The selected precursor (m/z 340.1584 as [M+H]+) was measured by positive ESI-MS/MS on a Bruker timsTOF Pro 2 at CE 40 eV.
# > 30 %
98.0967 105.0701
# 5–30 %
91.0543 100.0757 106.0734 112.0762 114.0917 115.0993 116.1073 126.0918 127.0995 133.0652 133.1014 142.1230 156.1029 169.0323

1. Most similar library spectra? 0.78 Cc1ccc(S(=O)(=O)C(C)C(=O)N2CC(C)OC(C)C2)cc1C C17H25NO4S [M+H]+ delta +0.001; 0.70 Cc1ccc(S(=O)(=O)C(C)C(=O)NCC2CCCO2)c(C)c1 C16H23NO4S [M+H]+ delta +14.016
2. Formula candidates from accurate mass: C17H25NO4S (+2.0 ppm), C10H20ClF2N9 (+3.8 ppm), C13H25NO9 (-5.3 ppm); 42 CHNOPSFCl formulas within 10 ppm
3. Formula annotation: C17H25NO4S
4. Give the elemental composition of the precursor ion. C17H26NO4S+
5. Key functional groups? amide, sulfone, benzene ring, morpholine
6. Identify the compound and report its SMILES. Cc1ccc(S(=O)(=O)C(C)C(=O)N2CC(C)OC(C)C2)c(C)c1
